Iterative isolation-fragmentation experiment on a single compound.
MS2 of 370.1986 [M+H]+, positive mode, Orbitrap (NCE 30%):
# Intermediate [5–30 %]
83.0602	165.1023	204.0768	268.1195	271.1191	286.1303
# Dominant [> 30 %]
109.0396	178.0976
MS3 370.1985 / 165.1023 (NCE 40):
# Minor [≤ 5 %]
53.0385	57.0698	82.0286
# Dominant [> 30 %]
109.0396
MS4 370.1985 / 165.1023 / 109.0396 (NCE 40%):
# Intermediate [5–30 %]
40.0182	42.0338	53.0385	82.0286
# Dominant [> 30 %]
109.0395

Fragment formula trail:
C18H24N7O2+, minus C9H11N5O gives C9H13N2O+, minus C4H8 gives C5H5N2O+
Top-ranked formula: C18H23N7O2. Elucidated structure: COc1ccc(NC(=O)c2cnn(C(C)(C)C)c2C)cc1-n1nnnc1C.
